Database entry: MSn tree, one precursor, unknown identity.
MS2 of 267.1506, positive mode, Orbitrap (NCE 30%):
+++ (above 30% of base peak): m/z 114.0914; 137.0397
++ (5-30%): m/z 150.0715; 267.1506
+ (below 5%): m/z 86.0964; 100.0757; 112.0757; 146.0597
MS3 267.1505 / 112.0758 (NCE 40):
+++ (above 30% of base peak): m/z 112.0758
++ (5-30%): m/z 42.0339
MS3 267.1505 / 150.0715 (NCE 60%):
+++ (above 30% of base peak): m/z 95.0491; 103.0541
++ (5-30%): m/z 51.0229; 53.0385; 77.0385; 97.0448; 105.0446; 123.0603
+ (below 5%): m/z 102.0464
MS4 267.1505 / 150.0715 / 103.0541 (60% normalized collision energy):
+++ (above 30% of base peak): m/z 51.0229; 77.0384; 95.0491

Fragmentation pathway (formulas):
C14H20FN2O2+, minus C8H10FNO gives C6H10NO+
C14H20FN2O2+, minus C5H11NO2 gives C9H9FN+, minus CH2FN gives C8H7+
- Give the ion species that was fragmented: [M+H]+
- Molecular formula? C14H19FN2O2
- What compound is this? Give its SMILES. Cc1cc(C(=O)NCC2CN(C)CCO2)ccc1F
